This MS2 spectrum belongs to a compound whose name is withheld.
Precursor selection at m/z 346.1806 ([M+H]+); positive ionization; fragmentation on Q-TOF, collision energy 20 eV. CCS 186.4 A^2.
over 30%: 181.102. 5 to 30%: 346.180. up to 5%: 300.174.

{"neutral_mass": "345.1729", "precursor_ion": "C23H24NO2+", "fragments": "300.174 C22H22N+; 181.102 C14H13+", "neutral_losses": "CH2O2 (formic acid (or H2O + CO)) to 300.174", "formula": "C23H23NO2", "groups": "carboxylic acid; secondary amine; benzene ring", "smiles": "Cc1ccc(-c2cccc(CNC(Cc3ccccc3)C(=O)O)c2)cc1"}
